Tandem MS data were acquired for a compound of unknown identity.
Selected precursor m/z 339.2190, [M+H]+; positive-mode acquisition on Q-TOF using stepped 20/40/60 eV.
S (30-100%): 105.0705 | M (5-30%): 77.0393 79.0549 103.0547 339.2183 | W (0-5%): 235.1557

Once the [M+H]+ adduct is accounted for, M = 339.2190 - 1.0073 = 338.2117 Da.
A 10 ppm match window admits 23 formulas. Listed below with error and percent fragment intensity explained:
C17H27FN4O2 -0.2 ppm, 100%
C20H26N4O +3.1 ppm, 100%
C20H34S2 +4.5 ppm, 100%
C19H30O5 +7.1 ppm, 100%
C13H23FN10 +7.7 ppm, 100%
Both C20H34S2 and C20H26N4O rationalize the MS/MS pattern to the same extent, and the correct formula is C20H26N4O (+3.1 ppm, RDBE 10).
With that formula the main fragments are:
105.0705 C8H9+, loss of C12H18N4O
103.0547 C8H7+, loss of C12H20N4O
79.0549 C6H7+, loss of C14H20N4O
77.0393 C6H5+, loss of C14H22N4O; phenyl
Fragment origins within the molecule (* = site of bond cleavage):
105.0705 *Cc1ccc(C)cc1
103.0547 *Cc1ccc(C)cc1
79.0549 *c1ccc(*)cc1
77.0393 *c1ccc(*)cc1
Result: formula C20H26N4O, SMILES CCc1ncncc1C(=O)N1CCCN(Cc2ccc(C)cc2)CC1
